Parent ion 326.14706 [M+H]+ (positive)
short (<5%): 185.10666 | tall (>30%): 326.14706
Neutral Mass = 325.1402
Formula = C16H18F3N3O
Smiles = Cn1nccc1-c1ccc(CCNC(=O)CCC(F)(F)F)cc1
Name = 4,4,4-trifluoro-N-{2-[4-(1-methyl-1H-pyrazol-5-yl)phenyl]ethyl}butanamide
Instrument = Orbitrap ID-X
Collision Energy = 20% (normalized)
